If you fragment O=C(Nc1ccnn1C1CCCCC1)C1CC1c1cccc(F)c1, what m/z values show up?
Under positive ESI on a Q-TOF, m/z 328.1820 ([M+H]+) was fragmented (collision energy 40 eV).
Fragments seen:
(246.104 16)(C13H13FN3O+) (228.094 48)(C13H11FN3+) (208.088 5) (204.094 19)(C11H11FN3+) (181.076 8) (173.052 6) (163.056 49)(C10H8FO+) (160.056 13)(C10H7FN+) (145.045 27)(C10H6F+) (135.061 81)(C9H8F+) (133.045 14)(C9H6F+) (115.055 9)(C9H7+) (110.035 33)(C4H4N3O+) (109.045 7)(C7H6F+) (84.056 100)(C3H6N3+) (82.041 19)
Ion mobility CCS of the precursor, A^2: 186.5
